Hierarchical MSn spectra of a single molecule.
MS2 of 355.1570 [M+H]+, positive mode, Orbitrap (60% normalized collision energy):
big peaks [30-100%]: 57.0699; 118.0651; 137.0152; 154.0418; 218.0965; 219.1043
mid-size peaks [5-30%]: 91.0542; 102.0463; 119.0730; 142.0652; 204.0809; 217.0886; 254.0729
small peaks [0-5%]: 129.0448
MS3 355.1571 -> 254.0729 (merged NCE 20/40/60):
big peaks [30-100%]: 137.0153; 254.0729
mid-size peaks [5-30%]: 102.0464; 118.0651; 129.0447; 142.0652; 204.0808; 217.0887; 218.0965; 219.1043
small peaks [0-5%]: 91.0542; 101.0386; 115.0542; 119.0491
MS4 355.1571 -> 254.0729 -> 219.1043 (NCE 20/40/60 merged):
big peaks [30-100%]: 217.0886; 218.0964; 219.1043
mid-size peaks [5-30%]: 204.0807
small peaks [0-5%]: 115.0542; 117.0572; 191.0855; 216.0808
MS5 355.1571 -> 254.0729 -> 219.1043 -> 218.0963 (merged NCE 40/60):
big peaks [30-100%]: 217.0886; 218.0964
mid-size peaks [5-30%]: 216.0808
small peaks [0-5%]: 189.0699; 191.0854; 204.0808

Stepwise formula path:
C21H24ClN2O+ -(C5H11NO)-> C16H13ClN+ -(Cl)-> C16H13N+ -(H)-> C16H12N+
Determine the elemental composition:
C21H23ClN2O
Suggested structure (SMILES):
CC(C)CC(=O)NCC(c1ccccc1Cl)c1c[nH]c2ccccc12
